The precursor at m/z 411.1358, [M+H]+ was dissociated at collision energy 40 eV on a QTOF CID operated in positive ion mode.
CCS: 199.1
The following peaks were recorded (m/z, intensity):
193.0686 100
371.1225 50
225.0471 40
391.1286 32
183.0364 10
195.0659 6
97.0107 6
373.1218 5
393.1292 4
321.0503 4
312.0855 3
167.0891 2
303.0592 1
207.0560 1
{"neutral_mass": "410.1276", "fragments": "391.1286 C20H21F2N2O2S+, 371.1225 C20H20FN2O2S+, 225.0471 C10H7F2N2O2+, 193.0686 C11H13OS+, 183.0364 C8H5F2N2O+", "neutral_losses": "FH (hydrogen fluoride) to 391.1286", "formula": "C20H21F3N2O2S", "rdbe": "10", "groups": "amide; benzene ring; thiophene; trifluoromethyl", "smiles": "CC(=O)Nc1ccc(NC(=O)c2cc3c(s2)CCCCCC3)c(C(F)(F)F)c1"}
